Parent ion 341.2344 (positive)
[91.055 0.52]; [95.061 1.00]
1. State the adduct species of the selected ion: [M+H]+
2. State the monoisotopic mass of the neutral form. 340.2263
3. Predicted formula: C20H28N4O
4. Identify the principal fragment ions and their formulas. 95.061 C5H7N2+, 91.055 C7H7+
5. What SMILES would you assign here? CCN(Cc1cnn(C)c1)C(=O)C1CCN(Cc2ccccc2)CC1
6. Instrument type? Bruker timsTOF Pro 2
7. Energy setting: 60 eV
8. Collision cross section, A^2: 185.4
